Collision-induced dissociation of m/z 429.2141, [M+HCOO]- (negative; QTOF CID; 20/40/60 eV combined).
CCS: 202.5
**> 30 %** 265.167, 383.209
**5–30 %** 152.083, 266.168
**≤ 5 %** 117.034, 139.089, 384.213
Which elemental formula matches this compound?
C21H28N4O3
What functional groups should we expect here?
amide, methoxy, benzene ring, pyrrolidine, pyrazole
Inferred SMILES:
CCc1nn(C)c(OC)c1CNC(=O)C1CCCN1C(=O)Cc1ccccc1
Identify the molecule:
N-[(3-ethyl-5-methoxy-1-methyl-1H-pyrazol-4-yl)methyl]-1-(2-phenylacetyl)pyrrolidine-2-carboxamide
